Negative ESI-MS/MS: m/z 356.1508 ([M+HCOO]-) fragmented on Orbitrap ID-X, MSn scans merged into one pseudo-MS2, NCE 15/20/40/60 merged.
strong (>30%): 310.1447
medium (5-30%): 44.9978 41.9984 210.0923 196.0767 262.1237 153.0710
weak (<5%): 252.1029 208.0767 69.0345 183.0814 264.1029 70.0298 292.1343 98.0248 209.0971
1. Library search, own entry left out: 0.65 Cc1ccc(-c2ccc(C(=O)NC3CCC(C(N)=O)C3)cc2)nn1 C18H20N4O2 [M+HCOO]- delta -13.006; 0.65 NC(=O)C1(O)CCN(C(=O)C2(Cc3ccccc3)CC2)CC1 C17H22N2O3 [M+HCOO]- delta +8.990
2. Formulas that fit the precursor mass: C19H21NO3 (+1.5 ppm), C11H25N3O5S (+3.6 ppm), C14H22ClN5O (+4.2 ppm), C13H22N5O2P (+4.8 ppm); 14 CHNOPSFCl formulas within 5 ppm
3. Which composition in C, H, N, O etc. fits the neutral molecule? C19H21NO3
4. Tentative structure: O=C(NCC1(O)CCOCC1)c1ccc(-c2ccccc2)cc1
